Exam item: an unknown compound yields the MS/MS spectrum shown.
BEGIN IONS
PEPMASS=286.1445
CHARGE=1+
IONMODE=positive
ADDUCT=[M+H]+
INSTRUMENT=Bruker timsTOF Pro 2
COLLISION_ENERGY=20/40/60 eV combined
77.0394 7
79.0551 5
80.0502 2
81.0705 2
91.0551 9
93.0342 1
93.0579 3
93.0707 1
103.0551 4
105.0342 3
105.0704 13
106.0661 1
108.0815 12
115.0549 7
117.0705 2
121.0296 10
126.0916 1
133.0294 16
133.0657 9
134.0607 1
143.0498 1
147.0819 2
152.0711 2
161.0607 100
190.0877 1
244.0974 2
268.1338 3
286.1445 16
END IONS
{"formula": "C17H19NO3", "smiles": "C#CC1(O)CCN(C(=O)c2ccccc2OCC=C)CC1"}
